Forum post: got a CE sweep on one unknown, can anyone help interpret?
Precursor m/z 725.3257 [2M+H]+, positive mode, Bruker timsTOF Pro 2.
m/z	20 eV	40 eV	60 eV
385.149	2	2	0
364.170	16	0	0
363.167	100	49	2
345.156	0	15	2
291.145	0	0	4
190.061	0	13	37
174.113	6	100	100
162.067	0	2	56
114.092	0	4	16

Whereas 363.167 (C17H23N4O5+) is the most intense fragment under gentle conditions, 174.113 (C8H16NO3+) prevails under harsh ones.
{"fragments": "363.167 C17H23N4O5+, 345.156 C17H21N4O4+, 190.061 C9H8N3O2+, 174.113 C8H16NO3+, 162.067 C8H8N3O+, 114.092 C6H12NO+", "formula": "C17H22N4O5", "smiles": "C(=O)(O)CCN(CC1CCCO1)C(=O)Cc1c(C)[nH]c2ccnn2c1=O"}
